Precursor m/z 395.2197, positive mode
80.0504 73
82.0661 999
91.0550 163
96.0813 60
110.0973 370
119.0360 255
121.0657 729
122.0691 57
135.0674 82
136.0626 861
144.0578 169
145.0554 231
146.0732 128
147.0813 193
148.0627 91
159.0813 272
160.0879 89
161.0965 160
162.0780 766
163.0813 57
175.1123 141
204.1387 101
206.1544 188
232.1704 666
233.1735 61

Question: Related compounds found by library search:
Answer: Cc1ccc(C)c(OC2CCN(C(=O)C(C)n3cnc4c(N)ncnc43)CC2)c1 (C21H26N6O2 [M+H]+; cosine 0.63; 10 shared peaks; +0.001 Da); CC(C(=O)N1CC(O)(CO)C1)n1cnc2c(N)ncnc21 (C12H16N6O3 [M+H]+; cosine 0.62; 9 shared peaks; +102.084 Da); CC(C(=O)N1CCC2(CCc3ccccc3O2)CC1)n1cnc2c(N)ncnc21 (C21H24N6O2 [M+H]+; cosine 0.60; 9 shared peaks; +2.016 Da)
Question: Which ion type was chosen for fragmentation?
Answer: [M+H]+
Question: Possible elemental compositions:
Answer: C26H31FS (-1.6 ppm), C21H26N6O2 (+1.8 ppm), C10H28F2N8O6 (+6.2 ppm), C20H33F3O2S (-7.4 ppm), C11H29F3N8O2S (+9.6 ppm); 65 CHNOPSFCl formulas within 10 ppm
Question: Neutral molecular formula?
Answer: C21H26N6O2
Question: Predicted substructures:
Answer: amide, methoxy, benzene ring, piperidine, imidazole, pyrimidine
Question: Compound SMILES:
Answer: COc1cccc(CC2CCN(C(=O)C(C)n3cnc4c(N)ncnc43)CC2)c1
Question: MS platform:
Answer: Bruker timsTOF Pro 2
Question: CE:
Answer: 60 eV
Question: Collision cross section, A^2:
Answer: 186.1
